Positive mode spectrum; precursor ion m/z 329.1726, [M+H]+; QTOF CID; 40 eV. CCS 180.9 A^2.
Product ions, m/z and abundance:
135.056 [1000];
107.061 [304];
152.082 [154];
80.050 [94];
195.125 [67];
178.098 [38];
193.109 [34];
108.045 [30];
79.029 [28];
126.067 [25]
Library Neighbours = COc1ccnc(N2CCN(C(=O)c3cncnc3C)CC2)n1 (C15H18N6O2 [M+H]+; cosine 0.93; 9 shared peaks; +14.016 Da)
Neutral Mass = 328.1648
Formula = C16H20N6O2
Fragments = 195.125 C9H15N4O+, 193.109 C9H13N4O+, 178.098 C9H12N3O+, 152.082 C7H10N3O+, 135.056 C7H7N2O+, 107.061 C6H7N2+, 80.050 C5H6N+
Groups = amide, methoxy, piperazine, pyrimidine
Smiles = CCc1ncncc1C(=O)N1CCN(c2nccc(OC)n2)CC1
Name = 2-[4-(4-ethylpyrimidine-5-carbonyl)piperazin-1-yl]-4-methoxypyrimidine
